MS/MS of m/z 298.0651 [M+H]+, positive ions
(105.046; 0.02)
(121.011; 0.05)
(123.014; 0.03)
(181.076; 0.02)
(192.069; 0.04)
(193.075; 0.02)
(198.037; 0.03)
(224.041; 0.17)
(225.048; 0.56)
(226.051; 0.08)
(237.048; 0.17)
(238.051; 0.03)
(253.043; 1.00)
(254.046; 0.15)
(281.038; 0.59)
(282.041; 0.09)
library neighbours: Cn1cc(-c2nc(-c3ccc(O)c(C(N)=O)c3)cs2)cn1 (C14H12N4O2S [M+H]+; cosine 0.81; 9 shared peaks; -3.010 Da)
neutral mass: 297.0572
candidate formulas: C15H11N3O2S (+2.1 ppm), C12H9F6NO (-3.4 ppm), C7H16ClN7S2 (-6.4 ppm), C16H12NO3P (+7.9 ppm), C6H14F3N3O5S (-9.4 ppm); 53 CHNOPSFCl formulas within 10 ppm
formula: C15H11N3O2S
fragments: 281.038 C15H9N2O2S+, 253.043 C14H9N2OS+, 225.048 C13H9N2S+
smiles: NC(=O)c1cc(-c2csc(-c3cccnc3)n2)ccc1O
instrument: Bruker timsTOF Pro 2
collision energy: 40 eV
ccs: 177.4
